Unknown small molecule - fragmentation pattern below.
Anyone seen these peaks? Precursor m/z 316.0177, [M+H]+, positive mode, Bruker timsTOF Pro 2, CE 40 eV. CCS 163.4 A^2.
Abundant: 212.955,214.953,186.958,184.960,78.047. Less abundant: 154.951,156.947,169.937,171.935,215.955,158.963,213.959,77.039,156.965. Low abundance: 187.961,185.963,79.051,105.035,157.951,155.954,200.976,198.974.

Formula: C12H14BrNO4
Smiles: COc1cc(C(=O)N(C)CCC(=O)O)ccc1Br
Name: 3-[1-(4-bromo-3-methoxyphenyl)-N-methylformamido]propanoic acid
